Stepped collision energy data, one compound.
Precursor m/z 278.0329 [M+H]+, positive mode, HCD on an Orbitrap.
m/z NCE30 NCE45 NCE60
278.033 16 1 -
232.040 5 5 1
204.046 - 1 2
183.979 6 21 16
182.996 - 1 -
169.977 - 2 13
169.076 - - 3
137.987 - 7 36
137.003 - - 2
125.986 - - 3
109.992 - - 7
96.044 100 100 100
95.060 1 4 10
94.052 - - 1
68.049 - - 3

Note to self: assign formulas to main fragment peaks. 183.979 C7H3ClNO3+; 137.987 C7H3ClO+; 96.044 C5H6NO+; 95.060 C5H7N2+
Formula: C12H8ClN3O3
Can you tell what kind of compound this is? Benzoic acids and derivatives
In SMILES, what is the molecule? O=C(Nc1ccncc1)c1cc([N+](=O)[O-])ccc1Cl
